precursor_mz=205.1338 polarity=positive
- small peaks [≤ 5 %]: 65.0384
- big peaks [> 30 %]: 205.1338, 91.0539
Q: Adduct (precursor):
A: [M+H]+
Q: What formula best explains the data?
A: C12H16N2O
Q: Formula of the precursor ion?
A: C12H17N2O+
Q: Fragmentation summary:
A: 91.0539 C7H7+; 65.0384 C5H5+
Q: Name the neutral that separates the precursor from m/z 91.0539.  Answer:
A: C5H10N2O
Q: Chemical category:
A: Benzenoids / Benzene and substituted derivatives
Q: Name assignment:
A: Nebracetam
Q: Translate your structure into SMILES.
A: NCC1CC(=O)N(Cc2ccccc2)C1
Q: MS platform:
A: Orbitrap ID-X
Q: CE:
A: merged NCE 15/20/60
